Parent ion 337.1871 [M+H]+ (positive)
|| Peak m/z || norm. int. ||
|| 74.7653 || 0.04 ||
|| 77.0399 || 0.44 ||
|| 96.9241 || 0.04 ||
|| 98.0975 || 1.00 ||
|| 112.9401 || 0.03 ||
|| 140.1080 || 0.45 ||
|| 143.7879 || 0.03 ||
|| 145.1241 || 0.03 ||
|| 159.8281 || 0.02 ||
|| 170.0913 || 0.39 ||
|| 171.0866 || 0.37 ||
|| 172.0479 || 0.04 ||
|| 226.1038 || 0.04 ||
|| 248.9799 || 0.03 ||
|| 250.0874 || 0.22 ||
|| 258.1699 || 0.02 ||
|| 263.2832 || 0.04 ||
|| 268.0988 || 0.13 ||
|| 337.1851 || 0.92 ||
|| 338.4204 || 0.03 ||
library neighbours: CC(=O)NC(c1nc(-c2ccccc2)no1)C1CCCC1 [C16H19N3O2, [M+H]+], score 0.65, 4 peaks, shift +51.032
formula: C16H24N4O4
fragments: 170.0913 C7H12N3O2+; 140.1080 C8H14NO+; 98.0975 C6H12N+; 77.0399 C6H5+
smiles: CC(=O)NC(CC1CCC1)C(=O)N1CC(OCc2nc(C)no2)C1
instrument: Bruker timsTOF Pro 2
collision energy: stepped 20/40/60 eV
ccs: 249.5
